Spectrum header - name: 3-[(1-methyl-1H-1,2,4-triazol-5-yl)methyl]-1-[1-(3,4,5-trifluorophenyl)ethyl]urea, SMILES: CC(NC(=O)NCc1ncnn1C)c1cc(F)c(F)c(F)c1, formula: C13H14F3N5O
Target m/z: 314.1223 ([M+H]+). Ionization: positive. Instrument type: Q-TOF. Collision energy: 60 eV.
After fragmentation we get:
- LARGE (over 30%): 84.056 [C3H6N3+] 96.056
- MEDIUM (5 to 30%): 99.023 109.045 119.030 [C8H4F+] 139.036 [C8H5F2+] 147.036 159.042 [C8H6F3+]
- SMALL (up to 5%): 69.046 [C3H5N2+] 113.083 [C4H9N4+] 133.027 [C6H4F3+]
